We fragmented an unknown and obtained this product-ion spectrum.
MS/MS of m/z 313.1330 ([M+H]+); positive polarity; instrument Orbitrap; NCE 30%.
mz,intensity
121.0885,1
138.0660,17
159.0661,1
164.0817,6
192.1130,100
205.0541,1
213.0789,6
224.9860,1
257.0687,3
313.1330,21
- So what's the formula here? C13H20N4O3S
- Can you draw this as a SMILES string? C1CC(NS(=O)(=O)C2CC2)CN(c2nccnc2OC)C1
- What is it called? N-[1-(3-methoxypyrazin-2-yl)piperidin-3-yl]cyclopropanesulfonamide
